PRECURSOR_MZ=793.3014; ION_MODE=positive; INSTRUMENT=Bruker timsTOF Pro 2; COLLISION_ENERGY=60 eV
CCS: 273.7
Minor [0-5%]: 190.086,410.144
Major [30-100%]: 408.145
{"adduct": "[2M+Na]+", "formula": "C21H24ClN3O2", "precursor_ion": "C42H48Cl2N6NaO4+", "groups": "amide, lactam, benzene ring, pyridine, aryl chloride", "name": "N-[(3-chlorophenyl)(pyridin-2-yl)methyl]-2-(2-oxoazocan-1-yl)acetamide", "smiles": "O=C(CN1CCCCCCC1=O)NC(c1cccc(Cl)c1)c1ccccn1"}
